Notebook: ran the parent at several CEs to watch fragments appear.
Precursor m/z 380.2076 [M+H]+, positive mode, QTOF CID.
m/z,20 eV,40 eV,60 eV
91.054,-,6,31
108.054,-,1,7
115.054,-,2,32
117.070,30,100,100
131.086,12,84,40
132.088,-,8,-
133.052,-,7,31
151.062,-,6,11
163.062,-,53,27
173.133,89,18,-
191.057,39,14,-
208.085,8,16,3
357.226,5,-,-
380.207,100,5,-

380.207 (C21H26N5O2+) dominates at low energy and 117.070 (C9H9+) at high energy.
Which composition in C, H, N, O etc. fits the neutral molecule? C21H25N5O2. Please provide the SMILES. c12ccccc1CCC(C)(C)CC2NC(=O)Cn1cnc2c(cnn2C)c1=O.
